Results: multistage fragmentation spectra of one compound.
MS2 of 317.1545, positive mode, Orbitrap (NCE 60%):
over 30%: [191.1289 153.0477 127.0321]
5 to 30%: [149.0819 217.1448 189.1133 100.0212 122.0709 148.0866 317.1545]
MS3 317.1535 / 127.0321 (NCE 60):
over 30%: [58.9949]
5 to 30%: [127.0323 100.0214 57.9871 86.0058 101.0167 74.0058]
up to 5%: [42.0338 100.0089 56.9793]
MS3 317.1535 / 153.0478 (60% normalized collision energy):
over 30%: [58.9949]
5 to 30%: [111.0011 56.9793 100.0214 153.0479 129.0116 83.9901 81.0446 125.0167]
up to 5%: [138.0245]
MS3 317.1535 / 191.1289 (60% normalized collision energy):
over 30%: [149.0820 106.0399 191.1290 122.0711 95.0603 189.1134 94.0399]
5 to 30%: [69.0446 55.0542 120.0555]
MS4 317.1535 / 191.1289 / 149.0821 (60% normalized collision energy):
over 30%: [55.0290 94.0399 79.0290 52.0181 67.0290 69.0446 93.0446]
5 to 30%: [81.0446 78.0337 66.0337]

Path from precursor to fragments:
C15H21N6S+, minus C10H14N4 gives C5H7N2S+
C15H21N6S+, minus C8H12N4 gives C7H9N2S+
C15H21N6S+, minus C5H6N2S gives C10H15N4+, minus C3H6 gives C7H9N4+
Adduct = [M+H]+
Formula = C15H20N6S
Smiles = c1cc(N2CCN(c3nccs3)CC2)nc(N2CCCC2)n1
